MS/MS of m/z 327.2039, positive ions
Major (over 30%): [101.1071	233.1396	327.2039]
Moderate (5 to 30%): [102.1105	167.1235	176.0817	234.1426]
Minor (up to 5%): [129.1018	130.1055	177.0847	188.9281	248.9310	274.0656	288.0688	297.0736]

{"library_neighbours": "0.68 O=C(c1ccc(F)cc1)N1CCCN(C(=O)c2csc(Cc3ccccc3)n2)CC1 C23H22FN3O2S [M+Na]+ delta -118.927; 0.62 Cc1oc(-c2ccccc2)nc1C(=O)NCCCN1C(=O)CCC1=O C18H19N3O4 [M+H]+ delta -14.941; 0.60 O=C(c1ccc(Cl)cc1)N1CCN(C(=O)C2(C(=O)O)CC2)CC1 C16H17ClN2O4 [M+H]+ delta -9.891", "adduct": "[M+Na]+", "neutral_mass": "304.2151", "formula": "C18H28N2O2", "precursor_ion": "C18H28N2NaO2+", "fragments": "129.1018 C6H13N2O+, 101.1071 C5H13N2+", "instrument": "Orbitrap ID-X", "collision_energy": "20% (normalized)"}
